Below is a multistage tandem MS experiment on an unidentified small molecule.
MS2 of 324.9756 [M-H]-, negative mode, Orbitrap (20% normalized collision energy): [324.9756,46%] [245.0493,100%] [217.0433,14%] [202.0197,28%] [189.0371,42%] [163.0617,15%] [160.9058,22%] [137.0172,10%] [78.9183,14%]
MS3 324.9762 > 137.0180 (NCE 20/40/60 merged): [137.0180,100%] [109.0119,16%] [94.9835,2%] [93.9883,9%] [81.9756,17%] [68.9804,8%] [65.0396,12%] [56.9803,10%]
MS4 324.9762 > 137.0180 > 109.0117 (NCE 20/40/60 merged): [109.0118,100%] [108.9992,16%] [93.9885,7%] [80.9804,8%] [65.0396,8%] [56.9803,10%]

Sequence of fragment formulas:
C11H10BrN4OS- -(C5H5BrN2O)-> C6H5N2S- -(N2)-> C6H5S-
{"formula": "C11H11BrN4OS", "smiles": "CC(=NNC(=O)c1cc(C)[nH]n1)c1ccc(Br)s1"}
